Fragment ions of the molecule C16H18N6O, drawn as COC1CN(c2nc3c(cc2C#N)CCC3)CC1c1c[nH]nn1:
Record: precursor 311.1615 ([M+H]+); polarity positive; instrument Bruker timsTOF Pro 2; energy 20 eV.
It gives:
80.049 12%; 112.076 32%; 224.119 36%; 225.117 15%; 251.130 80%;
266.129 24%; 279.136 14%; 311.162 100%
